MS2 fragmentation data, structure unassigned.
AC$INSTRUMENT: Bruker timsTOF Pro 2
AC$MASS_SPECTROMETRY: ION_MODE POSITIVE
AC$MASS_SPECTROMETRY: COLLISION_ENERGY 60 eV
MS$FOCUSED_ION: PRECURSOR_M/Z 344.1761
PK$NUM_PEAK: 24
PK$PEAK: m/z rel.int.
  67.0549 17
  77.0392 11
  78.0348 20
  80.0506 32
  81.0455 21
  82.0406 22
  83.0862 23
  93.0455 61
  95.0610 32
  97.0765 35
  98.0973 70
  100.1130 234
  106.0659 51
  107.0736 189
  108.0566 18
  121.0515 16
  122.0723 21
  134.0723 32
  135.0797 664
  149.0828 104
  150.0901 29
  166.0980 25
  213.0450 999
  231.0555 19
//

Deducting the [M+H]+ adduct from the precursor gives 344.1761 - 1.0073 = 343.1688 Da.
For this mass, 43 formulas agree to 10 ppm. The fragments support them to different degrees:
C22H21N3O +1.1 ppm, 100%
C12H19F2N9O +2.2 ppm, 100%
C14H25N5O3S +3.0 ppm, 100%
C20H26NO2P -3.8 ppm, 99%
C21H26ClNO -4.3 ppm, 97%
Fragments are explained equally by C14H25N5O3S and C22H21N3O; identified formula C14H25N5O3S (+3.0 ppm, RDBE 5).
Proposed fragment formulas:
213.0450 C7H9N4O2S+, loss of C7H17NO
149.0828 C7H9N4+, loss of C7H17NO3S
134.0723 C7H8N3+, loss of C7H18N2O3S
100.1130 C6H14N+, loss of C8H12N4O3S
98.0973 C6H12N+, loss of C8H14N4O3S
93.0455 C5H5N2+, loss of C9H21N3O3S
80.0506 C5H6N+, loss of C9H20N4O3S
Give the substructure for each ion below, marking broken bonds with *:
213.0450 *Cc1nc2n(n1)CCCC2NS(*)(=O)=O
149.0828 *Cc1nc2n(n1)CCCC2N*
134.0723 *Cc1nc2n(n1)CCCC2*
100.1130 *N1CCCC(C)C1
Result: N-[2-(methoxymethyl)-5H,6H,7H,8H-[1,2,4]triazolo[1,5-a]pyridin-8-yl]-3-methylpiperidine-1-sulfonamide | C14H25N5O3S | COCc1nc2n(n1)CCCC2NS(=O)(=O)N1CCCC(C)C1
